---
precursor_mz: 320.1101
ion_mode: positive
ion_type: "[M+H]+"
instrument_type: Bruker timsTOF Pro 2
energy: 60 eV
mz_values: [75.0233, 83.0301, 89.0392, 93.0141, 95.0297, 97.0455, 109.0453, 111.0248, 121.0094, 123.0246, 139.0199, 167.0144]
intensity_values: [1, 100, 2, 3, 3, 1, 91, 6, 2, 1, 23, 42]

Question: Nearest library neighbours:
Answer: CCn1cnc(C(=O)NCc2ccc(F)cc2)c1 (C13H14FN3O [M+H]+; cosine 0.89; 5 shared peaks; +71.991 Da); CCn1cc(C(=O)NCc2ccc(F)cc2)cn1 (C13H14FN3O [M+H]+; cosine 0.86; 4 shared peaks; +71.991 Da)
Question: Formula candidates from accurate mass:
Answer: C14H16F3NO4 (-1.0 ppm), C17H15F2NO3 (+2.6 ppm), C9H14FN7O5 (-3.8 ppm), C7H22ClN7OS2 (+3.9 ppm), C8H23ClN5O2PS (+9.3 ppm); 55 CHNOPSFCl formulas within 10 ppm
Question: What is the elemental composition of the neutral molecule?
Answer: C17H15F2NO3
Question: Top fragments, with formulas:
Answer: 167.0144 C8H4FO3+; 109.0453 C7H6F+
Question: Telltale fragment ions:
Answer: 109.0453 = fluorobenzyl
Question: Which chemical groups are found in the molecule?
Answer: carboxylic acid; amide; benzene ring; aryl fluoride
Question: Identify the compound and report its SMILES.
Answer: O=C(O)c1ccc(C(=O)NCCCc2cccc(F)c2)c(F)c1
